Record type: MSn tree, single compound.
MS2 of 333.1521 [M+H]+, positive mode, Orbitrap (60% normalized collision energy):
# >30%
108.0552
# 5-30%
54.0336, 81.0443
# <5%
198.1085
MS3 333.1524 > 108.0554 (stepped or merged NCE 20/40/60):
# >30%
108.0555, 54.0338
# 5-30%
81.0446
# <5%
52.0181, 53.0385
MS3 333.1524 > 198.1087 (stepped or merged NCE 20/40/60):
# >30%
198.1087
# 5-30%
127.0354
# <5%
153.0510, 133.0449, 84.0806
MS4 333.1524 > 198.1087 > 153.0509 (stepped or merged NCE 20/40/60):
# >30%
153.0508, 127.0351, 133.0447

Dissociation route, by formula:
C17H19F2N4O+ -(C12H13F2NO)-> C5H6N3+
C17H19F2N4O+ -(C6H5N3O)-> C11H14F2N+ -(C2H7N)-> C9H7F2+
Question: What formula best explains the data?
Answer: C17H18F2N4O
Question: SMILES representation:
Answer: O=C(C1NCc2[nH]ncc21)N1CCC(c2cccc(F)c2F)CC1
